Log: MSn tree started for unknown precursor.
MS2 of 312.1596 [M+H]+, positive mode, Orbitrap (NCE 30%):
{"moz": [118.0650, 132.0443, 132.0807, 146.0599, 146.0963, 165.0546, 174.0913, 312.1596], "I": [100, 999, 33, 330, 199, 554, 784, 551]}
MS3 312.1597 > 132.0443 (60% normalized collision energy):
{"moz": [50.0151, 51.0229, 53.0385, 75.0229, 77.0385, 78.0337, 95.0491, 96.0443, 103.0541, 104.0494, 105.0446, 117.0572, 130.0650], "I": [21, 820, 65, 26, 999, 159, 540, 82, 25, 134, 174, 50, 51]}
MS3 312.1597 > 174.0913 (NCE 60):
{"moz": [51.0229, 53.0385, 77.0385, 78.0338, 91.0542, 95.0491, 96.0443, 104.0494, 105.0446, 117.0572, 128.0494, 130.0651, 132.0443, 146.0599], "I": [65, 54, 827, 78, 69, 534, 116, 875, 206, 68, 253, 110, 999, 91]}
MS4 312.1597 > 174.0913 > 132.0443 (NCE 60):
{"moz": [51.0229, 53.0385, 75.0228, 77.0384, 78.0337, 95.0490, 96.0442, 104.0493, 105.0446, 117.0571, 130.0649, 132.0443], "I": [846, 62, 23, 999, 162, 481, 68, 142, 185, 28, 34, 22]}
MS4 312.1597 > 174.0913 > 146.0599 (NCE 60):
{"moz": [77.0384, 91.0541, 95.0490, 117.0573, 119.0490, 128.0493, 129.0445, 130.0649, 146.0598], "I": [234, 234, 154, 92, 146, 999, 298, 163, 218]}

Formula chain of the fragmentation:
C19H22NO3+ -(C11H16O2)-> C8H6NO+
C19H22NO3+ -(C8H10O2)-> C11H12NO+ -(C3H6)-> C8H6NO+
C19H22NO3+ -(C8H10O2)-> C11H12NO+ -(C2H4)-> C9H8NO+
- Provide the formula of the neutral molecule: C19H21NO3
- Inferred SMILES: COc1ccc(C(=O)N2CCCCc3ccccc32)cc1OC
